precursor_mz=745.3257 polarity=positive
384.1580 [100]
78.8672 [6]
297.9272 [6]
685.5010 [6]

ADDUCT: [2M+Na]+
FORMULA: C18H24ClN5O
INSTRUMENT: Bruker timsTOF Pro 2
COLLISION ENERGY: 60 eV
CCS: 278.8
